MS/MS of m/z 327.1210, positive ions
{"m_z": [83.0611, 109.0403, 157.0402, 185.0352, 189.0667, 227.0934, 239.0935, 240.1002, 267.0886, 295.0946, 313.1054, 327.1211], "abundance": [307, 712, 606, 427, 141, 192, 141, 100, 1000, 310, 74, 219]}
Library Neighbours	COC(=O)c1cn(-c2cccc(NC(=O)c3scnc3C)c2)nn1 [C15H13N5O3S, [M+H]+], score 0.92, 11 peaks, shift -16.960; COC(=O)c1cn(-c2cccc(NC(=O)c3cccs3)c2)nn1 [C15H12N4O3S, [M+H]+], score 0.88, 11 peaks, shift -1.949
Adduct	[M+H]+
Neutral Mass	326.1127
Formula	C15H14N6O3
Fragments	185.0352 C10H5N2O2+; 157.0402 C9H5N2O+; 109.0403 C5H5N2O+
Smiles	c1ccc(-n2cc(C(=O)OC)nn2)cc1NC(=O)c1ccnn1C
Instrument	Bruker timsTOF Pro 2
Collision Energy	20 eV
Ccs	183.8
